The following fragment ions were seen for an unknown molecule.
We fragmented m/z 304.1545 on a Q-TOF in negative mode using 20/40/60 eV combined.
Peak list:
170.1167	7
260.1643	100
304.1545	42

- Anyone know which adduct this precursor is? [M-H]-
- Write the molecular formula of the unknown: C17H23NO4
- Structure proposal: CN(Cc1ccc(C(=O)O)cc1)C(=O)CCC1CCOCC1
